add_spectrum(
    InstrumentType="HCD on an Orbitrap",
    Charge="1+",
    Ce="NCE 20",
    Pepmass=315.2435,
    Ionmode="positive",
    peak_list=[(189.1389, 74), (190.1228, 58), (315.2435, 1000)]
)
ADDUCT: [M+H]+
NEUTRAL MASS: 314.2358
FORMULA: C20H30N2O
SMILES: CCCC(CCC)C(=O)Nc1c2c(nc3c1CCC3)CCCC2
NAME: N-{1H,2H,3H,5H,6H,7H,8H-CYCLOPENTA[B]QUINOLIN-9-YL}-2-PROPYLPENTANAMIDE
